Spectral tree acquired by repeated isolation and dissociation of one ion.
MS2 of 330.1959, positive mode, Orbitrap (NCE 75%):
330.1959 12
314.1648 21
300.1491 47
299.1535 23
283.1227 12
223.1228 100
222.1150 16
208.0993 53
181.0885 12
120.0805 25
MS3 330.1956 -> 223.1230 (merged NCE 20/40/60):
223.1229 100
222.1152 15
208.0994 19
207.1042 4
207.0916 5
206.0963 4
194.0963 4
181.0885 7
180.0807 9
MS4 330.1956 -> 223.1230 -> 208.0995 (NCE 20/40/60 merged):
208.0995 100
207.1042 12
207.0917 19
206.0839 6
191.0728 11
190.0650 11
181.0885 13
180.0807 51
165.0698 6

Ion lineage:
C22H24N3+ -(C7H9N)-> C15H15N2+ -(CH3)-> C14H12N2+
1. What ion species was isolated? [M+H]+
2. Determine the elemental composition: C22H23N3
3. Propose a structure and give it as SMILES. Cc1cc(C(=C2C=CC(=N)C(C)=C2)c2ccc(N)c(C)c2)ccc1N
4. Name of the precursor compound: new fuchsin free base
